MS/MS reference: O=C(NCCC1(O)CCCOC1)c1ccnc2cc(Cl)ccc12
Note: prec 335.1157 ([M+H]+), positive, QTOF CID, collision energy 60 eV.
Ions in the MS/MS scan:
> 30 %: 163.0191. 5–30 %: 110.0723 [C7H10O+], 128.0500 [C9H6N+], 136.0869, 162.0112 [C9H5ClN+], 164.1189, 179.0366 [C9H8ClN2+], 180.0221, 207.0335 [C10H8ClN2O+], 219.0315 [C11H8ClN2O+].
Collision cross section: 183.3
